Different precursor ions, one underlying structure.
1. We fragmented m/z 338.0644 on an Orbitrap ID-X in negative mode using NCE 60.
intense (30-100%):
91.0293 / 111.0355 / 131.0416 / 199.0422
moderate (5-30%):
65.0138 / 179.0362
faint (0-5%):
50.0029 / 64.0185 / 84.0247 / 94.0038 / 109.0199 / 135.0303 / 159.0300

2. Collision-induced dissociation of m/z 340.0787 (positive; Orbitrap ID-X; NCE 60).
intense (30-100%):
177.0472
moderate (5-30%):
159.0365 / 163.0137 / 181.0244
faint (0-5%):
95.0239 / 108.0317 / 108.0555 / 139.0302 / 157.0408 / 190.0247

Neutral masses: 339.0717 from 338.0644 as [M-H]-, 339.0714 from 340.0787 as [M+H]+.
formula	C12H11F2N7OS
fragments	from the [M+H]+ precursor, 159.0365 C6H5F2N2O+; 108.0555 C5H6N3+; 95.0239 C4H3N2O+
smiles	Cn1cc(-c2nsc(NC(=O)c3ccn(CC(F)F)n3)n2)cn1
